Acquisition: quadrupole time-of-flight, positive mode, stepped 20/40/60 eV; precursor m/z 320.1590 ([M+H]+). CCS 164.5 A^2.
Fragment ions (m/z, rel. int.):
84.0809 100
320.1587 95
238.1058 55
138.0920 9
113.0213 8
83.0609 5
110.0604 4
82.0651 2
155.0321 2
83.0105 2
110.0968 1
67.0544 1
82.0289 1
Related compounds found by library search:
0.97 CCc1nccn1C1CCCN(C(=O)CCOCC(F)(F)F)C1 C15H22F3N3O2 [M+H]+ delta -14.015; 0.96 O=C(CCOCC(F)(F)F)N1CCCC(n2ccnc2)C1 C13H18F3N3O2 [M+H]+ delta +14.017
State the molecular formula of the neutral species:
C14H20F3N3O2
Major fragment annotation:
238.1058 C10H15F3NO2+; 113.0213 C3H4F3O+; 110.0604 C6H8NO+; 84.0809 C5H10N+; 83.0609 C4H7N2+
Diagnostic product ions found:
84.0809 = tetrahydropyridinium (piperidine type)
double_bond_equivalents:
5
Structure, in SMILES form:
Cc1nccn1C1CCCN(C(=O)CCOCC(F)(F)F)C1
